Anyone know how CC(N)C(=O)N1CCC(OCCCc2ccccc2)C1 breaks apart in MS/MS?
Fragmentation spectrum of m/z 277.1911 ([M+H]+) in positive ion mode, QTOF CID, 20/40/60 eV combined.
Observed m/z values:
tall:
206.1545 [C13H20NO+]
medium:
70.0660 [C4H8N+], 91.0551 [C7H7+], 277.1916 [C16H25N2O2+]
CCS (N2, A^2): 161.8
